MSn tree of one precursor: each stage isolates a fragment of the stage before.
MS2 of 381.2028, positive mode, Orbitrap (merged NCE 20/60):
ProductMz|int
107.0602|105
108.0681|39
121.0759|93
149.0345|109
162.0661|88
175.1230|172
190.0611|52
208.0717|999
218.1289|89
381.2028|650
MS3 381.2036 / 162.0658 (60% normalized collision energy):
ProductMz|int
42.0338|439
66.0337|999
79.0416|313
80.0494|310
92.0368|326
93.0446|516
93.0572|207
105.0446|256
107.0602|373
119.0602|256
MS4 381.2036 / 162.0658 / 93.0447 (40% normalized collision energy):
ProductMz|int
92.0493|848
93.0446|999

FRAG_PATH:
C20H25N6O2+, minus C12H17N3O gives C8H8N3O+, minus C3H3NO gives C5H5N2+
ADDUCT: [M+H]+
FORMULA: C20H24N6O2
SMILES: c1cnccc1N1CCC(CNC(=O)c2cn(C)c3c(cnn3C)c2=O)CC1
